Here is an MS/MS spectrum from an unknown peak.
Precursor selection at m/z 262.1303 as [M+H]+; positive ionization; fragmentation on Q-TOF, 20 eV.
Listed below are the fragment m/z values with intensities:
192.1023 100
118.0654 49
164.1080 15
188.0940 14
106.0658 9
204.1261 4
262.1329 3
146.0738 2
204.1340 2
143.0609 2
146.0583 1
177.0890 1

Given [M+H]+, one obtains M = 262.1303 - 1.0073 = 261.1230 Da.
There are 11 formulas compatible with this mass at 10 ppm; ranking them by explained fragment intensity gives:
C12H15N5O2 +1.7 ppm, 99%
C10H20N3O3P -4.6 ppm, 74%
C9H16FN5O3 -2.7 ppm, 66%
Assigned: C12H15N5O2; ppm error +1.7; rings + double bonds 8.
Major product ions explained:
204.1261 C10H14N5+, loss of C2H2O2
192.1023 C11H14NO2+, loss of CH2N4
188.0940 C9H10N5+, loss of C3H6O2 (methyl acetate or propionic acid)
164.1080 C10H14NO+, loss of C2H2N4O
118.0654 C8H8N+, loss of C4H8N4O2
106.0658 C7H8N+, loss of C5H8N4O2
Assigned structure CCOCC(=O)Nc1ccc(Cc2nnn[nH]2)cc1; molecular formula C12H15N5O2.
